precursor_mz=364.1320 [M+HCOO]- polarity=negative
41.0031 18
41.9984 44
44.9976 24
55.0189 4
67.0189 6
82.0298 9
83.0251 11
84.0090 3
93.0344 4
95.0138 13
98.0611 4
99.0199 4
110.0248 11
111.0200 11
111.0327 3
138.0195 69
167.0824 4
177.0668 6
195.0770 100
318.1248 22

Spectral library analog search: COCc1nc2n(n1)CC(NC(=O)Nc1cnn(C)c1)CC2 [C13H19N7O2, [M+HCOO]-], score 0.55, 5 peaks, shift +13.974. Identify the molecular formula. C16H18FN3O3. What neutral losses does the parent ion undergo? CH2O2 (formic acid from the adduct) to 318.1248. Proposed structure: O=C(NCC(=O)N1CCC1)C1CC(=O)N(c2ccc(F)cc2)C1. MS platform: Orbitrap ID-X, MSn scans merged into one pseudo-MS2. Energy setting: merged NCE 15/20/40/60.
